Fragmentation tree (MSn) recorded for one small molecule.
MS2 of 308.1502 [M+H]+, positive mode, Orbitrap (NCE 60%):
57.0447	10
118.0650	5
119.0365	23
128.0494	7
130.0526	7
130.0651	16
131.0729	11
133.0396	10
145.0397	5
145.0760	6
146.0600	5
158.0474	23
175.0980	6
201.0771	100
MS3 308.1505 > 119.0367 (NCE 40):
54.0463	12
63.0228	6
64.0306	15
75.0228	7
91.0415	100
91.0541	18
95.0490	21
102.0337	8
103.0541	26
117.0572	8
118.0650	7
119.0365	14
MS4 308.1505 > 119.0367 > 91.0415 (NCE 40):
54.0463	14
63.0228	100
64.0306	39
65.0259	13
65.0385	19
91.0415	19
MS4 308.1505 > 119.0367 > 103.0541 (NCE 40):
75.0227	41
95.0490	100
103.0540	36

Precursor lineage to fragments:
C17H18N5O+ -(C10H13N4)-> C7H5NO+ -(CO)-> C6H5N+
formula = C17H17N5O
smiles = Cc1cn(-c2ccc(NC(=O)Nc3ccccc3C)cc2)nn1
name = DDX3-IN-1
